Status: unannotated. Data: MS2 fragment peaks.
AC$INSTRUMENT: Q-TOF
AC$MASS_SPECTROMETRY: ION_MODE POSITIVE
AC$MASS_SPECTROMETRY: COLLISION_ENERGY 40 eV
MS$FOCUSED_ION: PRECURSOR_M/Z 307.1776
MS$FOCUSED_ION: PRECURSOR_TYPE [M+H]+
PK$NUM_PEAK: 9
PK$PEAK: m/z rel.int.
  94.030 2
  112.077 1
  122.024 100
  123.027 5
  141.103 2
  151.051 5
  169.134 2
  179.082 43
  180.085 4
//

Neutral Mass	306.1692
Precursor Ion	C15H23N4O3+
Fragments	179.082 C9H11N2O2+, 151.051 C7H7N2O2+, 122.024 C6H4NO2+
Formula	C15H22N4O3
Rdbe	7
Groups	amide; tertiary amine; pyridine; piperidine
Name	N-[3-(4-carbamoylpiperidin-1-yl)propyl]-6-hydroxypyridine-3-carboxamide
Smiles	NC(=O)C1CCN(CCCNC(=O)c2ccc(O)nc2)CC1
